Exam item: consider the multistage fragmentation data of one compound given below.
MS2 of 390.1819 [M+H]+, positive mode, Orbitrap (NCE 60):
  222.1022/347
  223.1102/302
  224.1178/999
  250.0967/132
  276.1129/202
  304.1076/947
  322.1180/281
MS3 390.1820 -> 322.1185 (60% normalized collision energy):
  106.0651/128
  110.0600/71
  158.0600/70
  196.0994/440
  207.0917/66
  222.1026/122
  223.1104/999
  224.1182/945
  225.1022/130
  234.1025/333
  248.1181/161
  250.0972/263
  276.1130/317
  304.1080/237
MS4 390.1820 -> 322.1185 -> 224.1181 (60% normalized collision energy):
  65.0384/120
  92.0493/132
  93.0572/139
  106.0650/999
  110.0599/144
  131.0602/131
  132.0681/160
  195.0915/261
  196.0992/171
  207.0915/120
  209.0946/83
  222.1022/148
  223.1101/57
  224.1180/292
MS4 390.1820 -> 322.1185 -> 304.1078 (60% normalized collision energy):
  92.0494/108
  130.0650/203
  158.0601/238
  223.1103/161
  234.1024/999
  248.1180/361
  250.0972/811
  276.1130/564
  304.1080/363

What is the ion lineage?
C23H24N3O3+ -(C5H8)-> C18H16N3O3+ -(C4H2O3)-> C14H14N3+
C23H24N3O3+ -(C5H8)-> C18H16N3O3+ -(H2O)-> C18H14N3O2+
Identify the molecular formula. C23H23N3O3
2D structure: CC1=CCC(C(=O)O)C(C(=O)Nc2ccc(-c3cn4cccc(C)c4n3)cc2)C1
